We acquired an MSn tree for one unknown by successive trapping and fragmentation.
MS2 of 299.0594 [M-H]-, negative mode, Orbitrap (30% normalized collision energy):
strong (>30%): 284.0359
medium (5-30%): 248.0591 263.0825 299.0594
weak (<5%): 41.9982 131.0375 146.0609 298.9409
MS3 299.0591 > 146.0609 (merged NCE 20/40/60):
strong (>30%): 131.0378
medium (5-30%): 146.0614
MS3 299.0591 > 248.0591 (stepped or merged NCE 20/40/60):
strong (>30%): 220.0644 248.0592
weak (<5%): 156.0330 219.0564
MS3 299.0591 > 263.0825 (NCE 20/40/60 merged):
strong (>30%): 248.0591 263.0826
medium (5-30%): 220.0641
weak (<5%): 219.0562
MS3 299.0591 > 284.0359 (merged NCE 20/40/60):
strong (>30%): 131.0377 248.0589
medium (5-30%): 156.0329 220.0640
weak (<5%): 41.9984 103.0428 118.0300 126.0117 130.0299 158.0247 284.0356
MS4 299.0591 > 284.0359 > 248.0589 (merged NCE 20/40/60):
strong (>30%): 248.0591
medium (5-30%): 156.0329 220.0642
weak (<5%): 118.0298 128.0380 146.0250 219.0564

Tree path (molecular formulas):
C16H12ClN2O2- -(C7H4ClNO)-> C9H8NO-
C16H12ClN2O2- -(CH4Cl)-> C15H8N2O2-
C16H12ClN2O2- -(ClH)-> C16H11N2O2-
C16H12ClN2O2- -(CH3)-> C15H9ClN2O2- -(ClH)-> C15H8N2O2-
{"formula": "C16H13ClN2O2", "smiles": "COc1ccc2[nH]c(C(=O)Nc3ccccc3Cl)cc2c1"}
